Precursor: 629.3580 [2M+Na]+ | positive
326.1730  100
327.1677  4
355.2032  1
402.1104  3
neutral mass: 303.1834
formula: C18H25NO3
fragments: 326.1730 C18H25NNaO3+
instrument: Bruker timsTOF Pro 2
collision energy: 20 eV
ccs: 259.5
